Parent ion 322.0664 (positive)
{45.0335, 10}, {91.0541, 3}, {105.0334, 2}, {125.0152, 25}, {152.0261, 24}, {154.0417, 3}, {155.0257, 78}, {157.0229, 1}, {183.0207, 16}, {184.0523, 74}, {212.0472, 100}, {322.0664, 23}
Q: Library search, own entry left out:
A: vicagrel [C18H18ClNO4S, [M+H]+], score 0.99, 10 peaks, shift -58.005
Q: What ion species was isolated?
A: [M+H]+
Q: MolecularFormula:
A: C16H16ClNO2S
Q: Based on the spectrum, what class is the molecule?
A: Organic acids and derivatives > Carboxylic acids and derivatives > Amino acids, peptides, and analogues
Q: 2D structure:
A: COC(=O)C(c1ccccc1Cl)N1CCc2ccsc2C1
Q: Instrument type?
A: Orbitrap ID-X
Q: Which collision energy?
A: NCE 20/30/60 merged
